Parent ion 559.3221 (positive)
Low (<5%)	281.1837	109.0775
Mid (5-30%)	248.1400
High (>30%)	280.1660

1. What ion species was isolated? [2M+H]+
2. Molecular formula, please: C14H21N3O3
3. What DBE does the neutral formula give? 6
4. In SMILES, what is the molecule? COC(=O)CC1(NC(=O)Cc2c(C)n[nH]c2C)CCC1
5. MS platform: Bruker timsTOF Pro 2
6. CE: 20 eV
7. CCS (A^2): 231.9
